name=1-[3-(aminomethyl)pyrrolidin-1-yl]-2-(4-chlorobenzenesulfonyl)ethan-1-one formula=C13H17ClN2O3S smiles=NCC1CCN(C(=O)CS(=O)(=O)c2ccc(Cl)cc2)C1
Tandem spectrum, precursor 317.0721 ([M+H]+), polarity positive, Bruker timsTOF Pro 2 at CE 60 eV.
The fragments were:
strong (>30%): 111.0001 [C6H4Cl+] 82.0654 [C5H8N+] 84.0807 [C5H10N+]
medium (5-30%): 112.0767 [C6H10NO+] 83.0731 [C5H9N+] 68.0502 [C4H6N+] 75.0232 [C6H3+] 74.0156 [C6H2+]
